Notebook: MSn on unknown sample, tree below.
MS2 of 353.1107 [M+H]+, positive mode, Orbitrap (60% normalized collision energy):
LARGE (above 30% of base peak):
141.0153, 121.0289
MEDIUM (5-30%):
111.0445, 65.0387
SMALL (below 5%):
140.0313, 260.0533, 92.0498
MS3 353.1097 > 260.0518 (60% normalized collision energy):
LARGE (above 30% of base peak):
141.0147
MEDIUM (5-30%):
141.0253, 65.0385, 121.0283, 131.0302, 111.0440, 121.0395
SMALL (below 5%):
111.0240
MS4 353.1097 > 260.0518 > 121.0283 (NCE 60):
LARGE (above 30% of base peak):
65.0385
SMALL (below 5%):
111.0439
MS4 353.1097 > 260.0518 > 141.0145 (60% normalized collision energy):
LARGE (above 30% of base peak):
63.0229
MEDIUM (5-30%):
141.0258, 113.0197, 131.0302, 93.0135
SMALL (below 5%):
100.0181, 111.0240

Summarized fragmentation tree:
C20H15F2N2O2+ -(C6H7N)-> C14H8F2NO2+ -(C7H5NO)-> C7H3F2O+
formula: C20H14F2N2O2
smiles: O=C(Nc1ccccc1)c1ccc(NC(=O)c2cc(F)ccc2F)cc1
